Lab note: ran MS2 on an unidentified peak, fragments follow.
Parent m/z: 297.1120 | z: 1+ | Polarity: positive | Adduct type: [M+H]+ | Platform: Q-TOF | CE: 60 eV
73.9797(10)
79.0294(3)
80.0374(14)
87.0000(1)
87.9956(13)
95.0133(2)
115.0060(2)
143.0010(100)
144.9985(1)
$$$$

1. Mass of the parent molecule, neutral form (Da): 296.1040
2. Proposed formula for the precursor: C13H18ClN4O2+
3. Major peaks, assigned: 143.0010 C5H4ClN2O+; 80.0374 C4H4N2+
4. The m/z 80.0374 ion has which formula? C4H4N2+
5. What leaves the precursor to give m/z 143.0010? C8H14N2O
6. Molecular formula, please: C13H17ClN4O2
7. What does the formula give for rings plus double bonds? 7
8. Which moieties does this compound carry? amide, tertiary amine, furan, pyrazole, aryl chloride
9. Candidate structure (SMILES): CN(C)C(CNC(=O)c1c(Cl)cnn1C)c1ccco1
10. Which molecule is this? 4-chloro-N-[2-(dimethylamino)-2-(furan-2-yl)ethyl]-1-methyl-1H-pyrazole-5-carboxamide
